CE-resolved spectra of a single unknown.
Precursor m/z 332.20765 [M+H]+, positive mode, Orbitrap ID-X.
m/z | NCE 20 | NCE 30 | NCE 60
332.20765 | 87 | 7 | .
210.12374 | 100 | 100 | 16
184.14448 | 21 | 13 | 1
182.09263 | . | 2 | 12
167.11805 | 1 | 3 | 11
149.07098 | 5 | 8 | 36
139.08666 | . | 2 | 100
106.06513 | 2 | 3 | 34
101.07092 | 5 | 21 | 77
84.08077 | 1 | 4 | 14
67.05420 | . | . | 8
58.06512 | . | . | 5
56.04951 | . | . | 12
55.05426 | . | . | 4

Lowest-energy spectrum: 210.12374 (C10H16N3O2+) on top. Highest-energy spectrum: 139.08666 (C7H11N2O+) on top.
- Formula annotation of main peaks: 210.12374 C10H16N3O2+; 184.14448 C9H18N3O+; 182.09263 C8H12N3O2+; 167.11805 C9H15N2O+; 149.07098 C8H9N2O+; 139.08666 C7H11N2O+; 106.06513 C7H8N+; 101.07092 C4H9N2O+
- What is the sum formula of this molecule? C17H25N5O2
- Canonical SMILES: C1CCNC(=O)N1C1CCN(C(=O)NCc2cccnc2C)CC1
